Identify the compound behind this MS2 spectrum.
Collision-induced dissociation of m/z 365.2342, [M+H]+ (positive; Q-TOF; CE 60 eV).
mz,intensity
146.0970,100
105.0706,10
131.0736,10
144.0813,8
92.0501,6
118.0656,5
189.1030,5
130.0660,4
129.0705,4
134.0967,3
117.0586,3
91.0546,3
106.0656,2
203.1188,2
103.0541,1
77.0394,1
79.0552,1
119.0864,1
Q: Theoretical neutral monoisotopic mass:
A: 364.2263
Q: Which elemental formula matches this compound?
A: C22H28N4O
Q: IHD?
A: 11
Q: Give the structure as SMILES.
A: O=C(NCc1ccc2c(n1)CCCC2)N1CCC(Cc2cccnc2)CC1
